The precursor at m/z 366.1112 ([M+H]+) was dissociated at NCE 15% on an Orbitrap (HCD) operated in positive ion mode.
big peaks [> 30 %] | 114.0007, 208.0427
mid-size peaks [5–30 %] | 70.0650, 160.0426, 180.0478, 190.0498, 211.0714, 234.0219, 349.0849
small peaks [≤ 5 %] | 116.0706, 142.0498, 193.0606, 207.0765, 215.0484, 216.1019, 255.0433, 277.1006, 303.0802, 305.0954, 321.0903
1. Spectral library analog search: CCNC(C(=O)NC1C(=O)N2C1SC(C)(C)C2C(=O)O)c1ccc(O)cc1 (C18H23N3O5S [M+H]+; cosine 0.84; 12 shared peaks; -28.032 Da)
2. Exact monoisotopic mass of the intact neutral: 365.1045
3. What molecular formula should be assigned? C16H19N3O5S
4. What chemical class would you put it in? Lactams / Beta lactams
5. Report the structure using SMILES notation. CC1(C)SC2C(NC(=O)C(N)c3ccc(O)cc3)C(=O)N2C1C(=O)O
6. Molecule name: amoxicillin
7. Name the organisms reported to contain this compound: Podophyllum peltatum, Arundo donax
